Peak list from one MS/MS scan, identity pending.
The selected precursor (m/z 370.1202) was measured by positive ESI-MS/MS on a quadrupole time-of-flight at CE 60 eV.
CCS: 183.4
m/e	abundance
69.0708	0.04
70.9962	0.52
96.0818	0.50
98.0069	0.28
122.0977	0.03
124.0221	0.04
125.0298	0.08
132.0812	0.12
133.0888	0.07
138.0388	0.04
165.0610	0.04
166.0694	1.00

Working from [M+H]+: M = 370.1202 - 1.0073 = 369.1129 Da.
Taking C17H18F3N3OS from the 109 candidates at 10 ppm (+1.8 ppm error, RDBE 9).
Fragment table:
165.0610 C9H11NS+, loss of C8H8F3N2O
125.0298 C6H7NS+, loss of C11H12F3N2O
124.0221 C6H6NS+, loss of C11H13F3N2O
69.0708 C5H9+, loss of C12H10F3N3OS
Q: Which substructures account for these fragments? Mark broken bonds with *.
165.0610 *Cc1csc(C2CCCC2)n1
69.0708 *C1CCCC1
Compound: 2-[(2-cyclopentyl-1,3-thiazol-4-yl)methyl]-6-cyclopropyl-4-(trifluoromethyl)-2,3-dihydropyridazin-3-one. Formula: C17H18F3N3OS. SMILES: C1CCC(c2nc(Cn3nc(C4CC4)cc(C(F)(F)F)c3=O)cs2)C1.
